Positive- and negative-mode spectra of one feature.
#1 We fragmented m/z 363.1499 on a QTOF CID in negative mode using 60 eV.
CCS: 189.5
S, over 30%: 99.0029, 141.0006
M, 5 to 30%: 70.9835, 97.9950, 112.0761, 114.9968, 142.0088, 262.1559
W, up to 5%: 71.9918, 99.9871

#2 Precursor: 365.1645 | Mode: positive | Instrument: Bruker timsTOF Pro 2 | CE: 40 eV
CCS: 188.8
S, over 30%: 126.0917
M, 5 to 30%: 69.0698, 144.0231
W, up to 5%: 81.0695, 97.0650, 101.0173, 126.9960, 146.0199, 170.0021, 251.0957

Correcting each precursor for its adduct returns 364.1572 from 363.1499 as [M-H]-, 364.1572 from 365.1645 as [M+H]+.
1. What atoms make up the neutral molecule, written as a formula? C17H24N4O3S
2. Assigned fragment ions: from the [M-H]- precursor, 142.0088 C4H4N3OS-; 112.0761 C6H10NO-; 99.0029 C3H3N2S-; 97.9950 C3H2N2S-
3. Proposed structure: NC(=O)c1cnc(NC(=O)C2CCC(NC(=O)C3CCCC3)CC2)s1
